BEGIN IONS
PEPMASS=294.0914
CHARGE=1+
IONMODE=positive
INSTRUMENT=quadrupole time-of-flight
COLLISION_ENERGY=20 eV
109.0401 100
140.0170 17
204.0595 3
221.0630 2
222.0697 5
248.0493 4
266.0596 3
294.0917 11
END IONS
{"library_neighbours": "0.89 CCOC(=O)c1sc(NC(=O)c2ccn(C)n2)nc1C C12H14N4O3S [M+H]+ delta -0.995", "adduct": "[M+H]+", "candidate_formulas": "C9H18ClF2NO5 (-0.1 ppm), C13H15N3O3S (+2.4 ppm), C11H17F2N3S2 (+3.2 ppm), C6H15F3N5O3P (-8.0 ppm); 42 CHNOPSFCl formulas within 10 ppm", "formula": "C13H15N3O3S", "precursor_ion": "C13H16N3O3S+", "fragments": "266.0596 C11H12N3O3S+; 248.0493 C11H10N3O2S+; 222.0697 C10H12N3OS+; 204.0595 C10H10N3S+; 140.0170 C6H6NOS+; 109.0401 C5H5N2O+", "groups": "ester; amide; thiophene; pyrazole", "smiles": "CCOC(=O)c1sc(NC(=O)c2ccn(C)n2)cc1C"}
